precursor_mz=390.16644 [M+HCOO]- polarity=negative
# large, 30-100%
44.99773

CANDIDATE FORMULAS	C15H27ClF3NO2 (0.0 ppm), C12H24N7O3P (+1.2 ppm), C18H23N3O4 (-1.8 ppm), C12H29Cl2N5O2 (-4.6 ppm); 22 CHNOPSFCl formulas within 5 ppm
FORMULA	C18H23N3O4
SMILES	C1(CNC(C)=O)CN(C(=O)c2ccc3c(c2)CCC(=O)N3C)CCO1
INSTRUMENT	Orbitrap ID-X
COLLISION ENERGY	60% (normalized)
